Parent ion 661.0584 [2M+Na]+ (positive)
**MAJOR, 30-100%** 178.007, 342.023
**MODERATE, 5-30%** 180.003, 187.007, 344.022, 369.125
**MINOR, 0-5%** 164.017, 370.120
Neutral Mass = 319.0337
Formula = C15H13NO3S2
Fragments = 342.023 C15H13NNaO3S2+; 178.007 C7H7NaO2S+
Smiles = COc1ccccc1S(=O)Cc1ncc(-c2cccs2)o1
Name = 2-[(2-methoxybenzenesulfinyl)methyl]-5-(thiophen-2-yl)-1,3-oxazole
Instrument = Bruker timsTOF Pro 2
Collision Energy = 40 eV
Ccs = 249.5
